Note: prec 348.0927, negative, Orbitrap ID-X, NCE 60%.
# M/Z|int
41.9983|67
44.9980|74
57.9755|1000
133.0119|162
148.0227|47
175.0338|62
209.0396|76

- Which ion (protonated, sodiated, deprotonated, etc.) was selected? [M-H]-
- Formula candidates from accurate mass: C18H15N5OS (+0.7 ppm), C9H21ClFN5O4S (+3.7 ppm), C16H20N3O2PS (-4.0 ppm); 39 CHNOPSFCl formulas within 5 ppm
- Molecular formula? C18H15N5OS
- What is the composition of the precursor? C18H14N5OS-
- Write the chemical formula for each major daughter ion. 41.9983 CNO-
- Substance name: N-({2-METHYL-6-PHENYLIMIDAZO[2,1-B][1,3,4]THIADIAZOL-5-YL}METHYL)PYRIDINE-3-CARBOXAMIDE
- Structural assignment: Cc1nn2c(CNC(=O)c3cccnc3)c(-c3ccccc3)nc2s1
